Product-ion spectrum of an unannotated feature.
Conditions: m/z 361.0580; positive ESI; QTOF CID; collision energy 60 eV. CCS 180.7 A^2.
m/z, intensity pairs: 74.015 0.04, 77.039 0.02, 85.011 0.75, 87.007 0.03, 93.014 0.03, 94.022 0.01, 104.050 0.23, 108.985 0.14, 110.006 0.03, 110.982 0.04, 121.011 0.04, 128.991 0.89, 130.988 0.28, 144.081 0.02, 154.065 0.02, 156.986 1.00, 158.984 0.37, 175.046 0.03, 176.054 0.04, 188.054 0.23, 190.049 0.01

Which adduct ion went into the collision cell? [M+H]+
Formula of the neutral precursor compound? C18H14ClFN2OS
Which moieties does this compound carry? amide, benzene ring, thiazole, aryl fluoride, aryl chloride
Can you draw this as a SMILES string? O=C(NCCc1csc(-c2ccccc2)n1)c1cccc(Cl)c1F
